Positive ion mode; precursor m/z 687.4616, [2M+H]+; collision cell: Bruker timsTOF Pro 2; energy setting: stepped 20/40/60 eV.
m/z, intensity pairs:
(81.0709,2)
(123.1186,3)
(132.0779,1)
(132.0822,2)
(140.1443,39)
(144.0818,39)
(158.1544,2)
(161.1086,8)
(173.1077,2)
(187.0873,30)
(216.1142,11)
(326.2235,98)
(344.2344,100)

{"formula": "C20H29N3O2", "precursor_ion": "C40H59N6O4+", "groups": "alcohol; urea; benzene ring; indole", "name": "1-(2-cyclohexyl-2-hydroxypropyl)-3-[2-(1H-indol-3-yl)ethyl]urea", "smiles": "CC(O)(CNC(=O)NCCc1c[nH]c2ccccc12)C1CCCCC1"}
